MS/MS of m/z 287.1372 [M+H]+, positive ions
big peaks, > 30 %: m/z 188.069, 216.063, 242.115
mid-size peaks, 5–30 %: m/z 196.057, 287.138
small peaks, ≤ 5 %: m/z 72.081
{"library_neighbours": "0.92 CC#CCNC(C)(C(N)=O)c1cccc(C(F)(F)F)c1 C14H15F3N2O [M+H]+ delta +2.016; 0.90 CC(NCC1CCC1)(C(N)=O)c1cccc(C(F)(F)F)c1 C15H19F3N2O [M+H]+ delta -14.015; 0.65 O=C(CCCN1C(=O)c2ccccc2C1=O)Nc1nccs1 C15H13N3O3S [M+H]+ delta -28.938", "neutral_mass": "286.1293", "formula": "C14H17F3N2O", "rdbe": "6", "groups": "amide; secondary amine; benzene ring; trifluoromethyl", "smiles": "C=C(C)CNC(C)(C(N)=O)c1cccc(C(F)(F)F)c1", "instrument": "Bruker timsTOF Pro 2", "collision_energy": "20 eV"}
